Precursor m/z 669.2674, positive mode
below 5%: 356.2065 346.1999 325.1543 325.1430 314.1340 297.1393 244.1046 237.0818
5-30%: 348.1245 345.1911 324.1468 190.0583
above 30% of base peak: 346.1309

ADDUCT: [2M+Na]+
FORMULA: C16H22ClN3O2
SMILES: c1cc(Cl)ccc1C1CCN(C(=O)NCCNC(C)=O)CC1
NAME: N-(2-{[4-(4-chlorophenyl)piperidine-1-carbonyl]amino}ethyl)acetamide
INSTRUMENT: Bruker timsTOF Pro 2
COLLISION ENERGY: 20/40/60 eV combined
CCS: 253.9
